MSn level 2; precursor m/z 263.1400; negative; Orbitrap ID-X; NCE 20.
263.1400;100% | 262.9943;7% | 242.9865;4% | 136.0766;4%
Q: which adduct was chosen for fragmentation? [M-H]-
Elemental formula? C14H20N2O3
Write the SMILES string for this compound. CC(C)c1cc(C(=O)NC2(C)CCOC2)cc(=O)[nH]1
